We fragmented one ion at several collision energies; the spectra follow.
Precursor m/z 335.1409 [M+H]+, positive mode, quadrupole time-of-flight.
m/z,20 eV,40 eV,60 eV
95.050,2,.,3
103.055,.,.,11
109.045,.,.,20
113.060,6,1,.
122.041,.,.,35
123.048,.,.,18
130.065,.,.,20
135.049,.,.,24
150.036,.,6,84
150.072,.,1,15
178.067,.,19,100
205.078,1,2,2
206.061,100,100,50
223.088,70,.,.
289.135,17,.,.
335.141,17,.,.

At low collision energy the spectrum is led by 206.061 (C11H9FNO2+); at high energy, 178.067 (C10H9FNO+) takes over.
Question: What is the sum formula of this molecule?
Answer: C17H19FN2O4
Question: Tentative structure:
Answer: CC(NC(=O)c1cc(N2CCCC2=O)ccc1F)(C(=O)O)C1CC1
